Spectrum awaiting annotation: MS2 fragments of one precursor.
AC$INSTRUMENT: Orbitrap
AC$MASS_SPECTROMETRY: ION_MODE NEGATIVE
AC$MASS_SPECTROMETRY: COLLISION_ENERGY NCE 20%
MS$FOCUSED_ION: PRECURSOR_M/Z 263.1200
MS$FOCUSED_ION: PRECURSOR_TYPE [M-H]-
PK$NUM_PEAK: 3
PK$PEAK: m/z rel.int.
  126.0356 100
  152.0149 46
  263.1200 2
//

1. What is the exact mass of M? 264.1274
2. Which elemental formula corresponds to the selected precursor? C14H16FN2O2-
3. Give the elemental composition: C14H17FN2O2
4. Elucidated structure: C1(O)(CNc2nc3c(F)cccc3o2)CCCCC1
5. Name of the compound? 1-{[(4-fluoro-1,3-benzoxazol-2-yl)amino]methyl}cyclohexan-1-ol
